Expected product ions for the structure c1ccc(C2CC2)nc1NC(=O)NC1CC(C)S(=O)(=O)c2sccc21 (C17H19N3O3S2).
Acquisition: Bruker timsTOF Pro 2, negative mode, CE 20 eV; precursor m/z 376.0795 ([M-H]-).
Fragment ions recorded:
big peaks, > 30 %: 133.0770 [C8H9N2-] / 146.9581 [C4H3O2S2-] / 241.9953 [C9H8NO3S2-] | mid-size peaks, 5–30 %: 198.9884 [C8H7O2S2-] | small peaks, ≤ 5 %: 82.9962 [C4H3S-] / 178.0349 [C9H8NOS-]
CCS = 193.1
